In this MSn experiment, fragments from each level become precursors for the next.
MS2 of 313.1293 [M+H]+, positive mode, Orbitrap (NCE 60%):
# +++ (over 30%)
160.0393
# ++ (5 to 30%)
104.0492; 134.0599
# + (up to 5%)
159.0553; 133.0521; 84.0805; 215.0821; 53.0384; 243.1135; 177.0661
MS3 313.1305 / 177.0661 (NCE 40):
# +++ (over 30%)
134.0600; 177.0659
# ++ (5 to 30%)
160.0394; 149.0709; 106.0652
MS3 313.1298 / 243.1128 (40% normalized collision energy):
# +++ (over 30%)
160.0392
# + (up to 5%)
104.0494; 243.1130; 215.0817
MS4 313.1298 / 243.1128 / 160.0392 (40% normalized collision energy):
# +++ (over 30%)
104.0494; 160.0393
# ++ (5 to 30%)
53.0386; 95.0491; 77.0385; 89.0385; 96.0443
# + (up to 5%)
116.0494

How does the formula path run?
C16H17N4O3+, minus C7H8N2O gives C9H9N2O2+
C16H17N4O3+, minus C2H2N2O gives C14H15N2O2+, minus C5H9N gives C9H6NO2+
Formula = C16H16N4O3
Smiles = Cc1ccc2oc(C(=O)N3CCCCC3c3ncon3)cc2n1
